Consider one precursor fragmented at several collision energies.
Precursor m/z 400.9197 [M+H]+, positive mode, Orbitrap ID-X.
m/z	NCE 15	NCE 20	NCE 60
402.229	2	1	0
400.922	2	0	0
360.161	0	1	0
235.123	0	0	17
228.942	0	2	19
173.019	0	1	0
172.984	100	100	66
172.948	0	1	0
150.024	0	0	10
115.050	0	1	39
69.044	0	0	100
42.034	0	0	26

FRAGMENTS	228.942 C7H6BrN2S+; 172.984 C5H5N2OS2+; 42.034 C2H4N+
FORMULA	C12H9BrN4OS3
SMILES	Cc1nnc(SCC(=O)Nc2nc3ccc(Br)cc3s2)s1
NAME	N-(6-bromo-1,3-benzothiazol-2-yl)-2-[(5-methyl-1,3,4-thiadiazol-2-yl)sulfanyl]acetamide
